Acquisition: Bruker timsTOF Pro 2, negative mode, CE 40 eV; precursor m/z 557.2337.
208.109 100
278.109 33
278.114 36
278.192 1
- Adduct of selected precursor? [2M-H]-
- What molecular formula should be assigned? C11H16F3N3O2
- The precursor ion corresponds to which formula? C22H31F6N6O4-
- Write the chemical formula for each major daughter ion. 208.109 C10H14N3O2-
- Can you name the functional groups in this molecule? amide; alcohol; pyrazole; trifluoromethyl
- Compound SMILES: CC(C)Cc1cc(C(=O)NCC(O)C(F)(F)F)[nH]n1
